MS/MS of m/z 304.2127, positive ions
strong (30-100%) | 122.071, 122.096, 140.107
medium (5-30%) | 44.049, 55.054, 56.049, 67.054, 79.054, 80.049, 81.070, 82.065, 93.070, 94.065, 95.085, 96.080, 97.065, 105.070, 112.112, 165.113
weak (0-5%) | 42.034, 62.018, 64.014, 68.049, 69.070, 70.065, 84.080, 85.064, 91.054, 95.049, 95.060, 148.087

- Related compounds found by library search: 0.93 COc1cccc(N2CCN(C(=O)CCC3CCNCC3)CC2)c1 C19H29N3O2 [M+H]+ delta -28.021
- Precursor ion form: [M+H]+
- Which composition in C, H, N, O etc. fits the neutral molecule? C16H25N5O
- Fragmentation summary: 165.113 C8H13N4+; 140.107 C8H14NO+; 122.096 C8H12N+; 122.071 C6H8N3+; 96.080 C6H10N+; 95.085 C7H11+; 93.070 C7H9+; 56.049 C3H6N+
- Total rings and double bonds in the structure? 7
- Which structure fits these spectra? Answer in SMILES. C(CC(=O)N1CCN(c2cnccn2)CC1)C1CCNCC1
- Instrument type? Orbitrap ID-X
- CE: NCE 60
